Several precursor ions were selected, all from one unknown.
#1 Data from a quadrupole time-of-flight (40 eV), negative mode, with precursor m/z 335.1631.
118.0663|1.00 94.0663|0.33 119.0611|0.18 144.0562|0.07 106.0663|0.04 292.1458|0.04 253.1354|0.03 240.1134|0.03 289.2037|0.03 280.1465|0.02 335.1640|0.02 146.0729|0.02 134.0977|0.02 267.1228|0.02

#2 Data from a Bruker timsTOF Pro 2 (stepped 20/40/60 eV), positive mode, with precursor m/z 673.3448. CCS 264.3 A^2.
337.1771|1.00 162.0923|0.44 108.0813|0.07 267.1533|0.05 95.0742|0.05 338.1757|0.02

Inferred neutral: 336.1704 from 335.1631 as [M-H]-, 336.1688 from 673.3448 as [2M+H]+
{"formula": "C18H20N6O", "fragments": "from the [2M+H]+ precursor, 337.1771 C18H21N6O+; 162.0923 C10H12NO+; 108.0813 C7H10N+; 95.0742 C6H9N+", "smiles": "c1cc(Cc2nnn[nH]2)ccc1NC(=O)c1cc(C)n(C2CC2)c1C", "name": "1-cyclopropyl-2,5-dimethyl-N-{4-[(1H-1,2,3,4-tetrazol-5-yl)methyl]phenyl}-1H-pyrrole-3-carboxamide"}
